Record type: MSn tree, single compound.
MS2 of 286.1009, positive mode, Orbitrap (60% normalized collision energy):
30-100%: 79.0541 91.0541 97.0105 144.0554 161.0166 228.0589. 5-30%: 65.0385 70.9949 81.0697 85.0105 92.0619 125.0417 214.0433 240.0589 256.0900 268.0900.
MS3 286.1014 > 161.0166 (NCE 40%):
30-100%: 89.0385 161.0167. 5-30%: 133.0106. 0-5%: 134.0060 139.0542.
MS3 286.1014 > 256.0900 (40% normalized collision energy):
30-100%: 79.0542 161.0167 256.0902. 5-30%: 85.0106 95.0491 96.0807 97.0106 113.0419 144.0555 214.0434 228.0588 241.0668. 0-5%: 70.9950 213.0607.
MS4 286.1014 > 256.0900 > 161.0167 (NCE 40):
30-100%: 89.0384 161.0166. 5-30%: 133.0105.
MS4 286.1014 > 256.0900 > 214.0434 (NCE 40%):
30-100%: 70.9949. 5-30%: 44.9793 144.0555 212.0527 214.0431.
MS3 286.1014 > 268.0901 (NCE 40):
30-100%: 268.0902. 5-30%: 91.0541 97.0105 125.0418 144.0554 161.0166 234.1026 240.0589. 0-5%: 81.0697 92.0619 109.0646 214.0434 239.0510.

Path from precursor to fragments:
C15H16N3OS+ -(CH2O)-> C14H14N3S+ -(C3H6)-> C11H8N3S+
C15H16N3OS+ -(H2O)-> C15H14N3S+
Question: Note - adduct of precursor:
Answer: [M+H]+
Question: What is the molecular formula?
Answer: C15H15N3OS
Question: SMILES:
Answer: c1ccc2c(-c3nc(C4CCOCC4)cs3)n[nH]c2c1
